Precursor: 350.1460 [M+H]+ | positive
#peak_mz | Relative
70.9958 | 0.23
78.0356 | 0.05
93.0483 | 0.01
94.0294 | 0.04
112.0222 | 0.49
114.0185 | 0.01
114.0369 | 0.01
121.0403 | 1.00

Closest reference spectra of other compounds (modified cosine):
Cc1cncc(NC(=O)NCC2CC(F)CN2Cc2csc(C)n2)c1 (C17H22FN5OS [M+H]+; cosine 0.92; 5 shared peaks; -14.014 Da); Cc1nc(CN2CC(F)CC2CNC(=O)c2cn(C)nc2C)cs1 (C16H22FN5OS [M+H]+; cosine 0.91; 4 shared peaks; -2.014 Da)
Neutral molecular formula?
C16H20FN5OS
Annotate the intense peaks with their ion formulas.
121.0403 C6H5N2O+, 94.0294 C5H4NO+
What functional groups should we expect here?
tertiary amine, urea, pyridine, pyrrolidine, thiazole
Inferred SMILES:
Cc1nc(CN2CC(F)CC2CNC(=O)Nc2cccnc2)cs1
MS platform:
Bruker timsTOF Pro 2
Which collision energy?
60 eV
Collision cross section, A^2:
181.2
